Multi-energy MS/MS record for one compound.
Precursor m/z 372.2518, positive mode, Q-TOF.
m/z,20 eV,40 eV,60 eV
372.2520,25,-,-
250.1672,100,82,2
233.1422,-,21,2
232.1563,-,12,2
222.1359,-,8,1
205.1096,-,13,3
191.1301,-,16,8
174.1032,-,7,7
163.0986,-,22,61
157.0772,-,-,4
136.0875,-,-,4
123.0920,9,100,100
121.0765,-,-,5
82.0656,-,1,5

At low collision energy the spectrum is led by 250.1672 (C12H20N5O+); at high energy, 123.0920 (C7H11N2+) takes over.
ADDUCT: [M+H]+
FRAGMENTS: 250.1672 C12H20N5O+; 232.1563 C12H18N5+; 205.1096 C10H13N4O+; 191.1301 C10H15N4+; 163.0986 C8H11N4+; 123.0920 C7H11N2+
FORMULA: C19H29N7O
SMILES: CNC(=O)c1nc(C)c(C)c(N2CCC(NC(C)c3cc(C)n(C)n3)C2)n1
